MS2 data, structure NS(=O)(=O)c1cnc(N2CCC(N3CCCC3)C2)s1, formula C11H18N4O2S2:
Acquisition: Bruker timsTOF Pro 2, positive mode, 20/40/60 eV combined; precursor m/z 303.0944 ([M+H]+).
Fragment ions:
84.081 4 C5H10N+
96.081 27 C6H10N+
124.022 4 C6H6NS+
124.112 3 C8H14N+
137.017 3 C6H5N2S+
151.033 3 C7H7N2S+
152.040 3 C7H8N2S+
164.979 3 C3H5N2O2S2+
189.974 6 C4H4N3O2S2+
191.990 16 C4H6N3O2S2+
203.990 3 C5H6N3O2S2+
206.006 15 C5H8N3O2S2+
232.021 39 C7H10N3O2S2+
234.017 4
275.064 12 C9H15N4O2S2+
303.095 100 C11H19N4O2S2+
